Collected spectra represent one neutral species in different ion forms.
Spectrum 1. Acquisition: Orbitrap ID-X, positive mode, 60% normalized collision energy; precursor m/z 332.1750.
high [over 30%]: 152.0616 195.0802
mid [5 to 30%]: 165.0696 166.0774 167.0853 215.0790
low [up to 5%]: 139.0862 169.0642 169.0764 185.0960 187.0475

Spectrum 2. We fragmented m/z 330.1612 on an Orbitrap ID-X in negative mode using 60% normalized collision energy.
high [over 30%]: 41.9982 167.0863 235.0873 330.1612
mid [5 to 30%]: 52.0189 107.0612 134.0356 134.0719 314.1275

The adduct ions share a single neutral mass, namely 331.1677 from 332.1750 as [M+H]+, 331.1685 from 330.1612 as [M-H]-.
Neutral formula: C21H21N3O. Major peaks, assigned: from the [M-H]- precursor, 235.0873 C15H11N2O-; 167.0863 C13H11-; 134.0719 C7H8N3-; 134.0356 C6H4N3O-; 41.9982 CNO-. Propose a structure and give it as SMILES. Cn1nc2c(c1NC(=O)c1ccc(Cc3ccccc3)cc1)CCC2.
